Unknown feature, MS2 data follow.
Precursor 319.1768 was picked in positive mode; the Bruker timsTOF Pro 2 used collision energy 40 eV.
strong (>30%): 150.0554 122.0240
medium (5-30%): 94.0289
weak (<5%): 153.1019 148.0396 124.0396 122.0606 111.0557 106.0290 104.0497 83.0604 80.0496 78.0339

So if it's [M+H]+, the molecule itself is 319.1768 - 1.0073 = 318.1695 Da.
Mass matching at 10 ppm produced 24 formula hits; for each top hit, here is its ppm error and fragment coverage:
C16H22N4O3 +1.0 ppm, 100%
C9H22N10OS -1.1 ppm, 100%
C12H18N10O +9.5 ppm, 100%
C16H22N4O3 or C12H18N10O? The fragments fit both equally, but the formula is C16H22N4O3 (+1.0 ppm, RDBE 8).
Going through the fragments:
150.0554 C8H8NO2+, loss of C8H15N3O
124.0396 C6H6NO2+, loss of C10H17N3O
122.0240 C6H4NO2+, loss of C10H19N3O
111.0557 C5H7N2O+, loss of C11H16N2O2
94.0289 C5H4NO+, loss of C11H19N3O2
The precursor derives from 2-ethoxy-N-{3-[3-(propan-2-yl)-1,2,4-oxadiazol-5-yl]propyl}pyridine-3-carboxamide (C16H22N4O3), SMILES CCOc1ncccc1C(=O)NCCCc1nc(C(C)C)no1.
